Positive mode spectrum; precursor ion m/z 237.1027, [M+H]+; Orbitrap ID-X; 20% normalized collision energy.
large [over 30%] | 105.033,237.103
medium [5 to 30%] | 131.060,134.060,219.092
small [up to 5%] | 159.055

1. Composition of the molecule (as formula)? C15H12N2O
2. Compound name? N-(1H-indol-5-yl)benzamide
3. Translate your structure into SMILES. O=C(Nc1ccc2[nH]ccc2c1)c1ccccc1
